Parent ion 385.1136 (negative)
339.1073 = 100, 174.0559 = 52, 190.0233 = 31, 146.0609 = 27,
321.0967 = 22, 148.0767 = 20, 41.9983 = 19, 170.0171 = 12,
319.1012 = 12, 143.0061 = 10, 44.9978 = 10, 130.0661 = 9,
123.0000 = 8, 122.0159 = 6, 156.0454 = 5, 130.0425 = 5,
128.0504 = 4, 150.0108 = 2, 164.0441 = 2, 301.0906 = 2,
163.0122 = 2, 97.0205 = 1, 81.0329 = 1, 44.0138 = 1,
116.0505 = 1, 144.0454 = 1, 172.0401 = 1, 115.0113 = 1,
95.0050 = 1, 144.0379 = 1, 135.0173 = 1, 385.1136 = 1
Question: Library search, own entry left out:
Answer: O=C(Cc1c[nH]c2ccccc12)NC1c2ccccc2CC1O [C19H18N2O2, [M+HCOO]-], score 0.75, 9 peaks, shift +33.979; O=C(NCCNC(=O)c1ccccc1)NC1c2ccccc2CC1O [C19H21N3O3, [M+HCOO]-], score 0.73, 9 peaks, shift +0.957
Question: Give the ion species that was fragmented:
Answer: [M+HCOO]-
Question: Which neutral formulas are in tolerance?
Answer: C15H15F3N4O2 (+2.0 ppm), C14H26Cl2N2OS (+3.3 ppm), C13H20N6OS2 (+4.1 ppm); 37 CHNOPSFCl formulas within 5 ppm
Question: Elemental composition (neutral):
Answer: C15H15F3N4O2
Question: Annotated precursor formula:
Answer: C16H16F3N4O4-
Question: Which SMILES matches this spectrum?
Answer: O=C(Nc1cnn(CC(F)(F)F)c1)NC1c2ccccc2CC1O
Question: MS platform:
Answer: Orbitrap ID-X, MSn scans merged into one pseudo-MS2
Question: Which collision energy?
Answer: merged NCE 15/20/40/60
